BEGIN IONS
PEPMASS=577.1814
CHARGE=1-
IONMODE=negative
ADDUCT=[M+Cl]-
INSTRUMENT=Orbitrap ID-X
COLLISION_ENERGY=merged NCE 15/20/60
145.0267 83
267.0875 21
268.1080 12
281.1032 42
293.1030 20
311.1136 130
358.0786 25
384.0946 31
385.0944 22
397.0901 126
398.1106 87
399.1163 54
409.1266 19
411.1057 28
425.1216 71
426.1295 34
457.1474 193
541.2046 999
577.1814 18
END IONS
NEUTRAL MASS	542.2141
PRECURSOR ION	C28H29ClF3N4O4-
FRAGMENTS	541.2046 C28H28F3N4O4-, 457.1474 C26H19F2N4O2-, 398.1106 C24H14F2N3O-, 145.0267 C7H4F3-
NEUTRAL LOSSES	ClH (hydrogen chloride) to 541.2046
FORMULA	C28H29F3N4O4
RDBE	15
CLASS	Bipyridines and oligopyridines
GROUPS	amide; aniline nitrogen; benzene ring; pyridine; morpholine; trifluoromethyl
SMILES	Cc1ncc(NC(=O)c2cccc(C(F)(F)F)c2)cc1-c1cnc(OC2CCOCC2)c(N2CCOCC2)c1
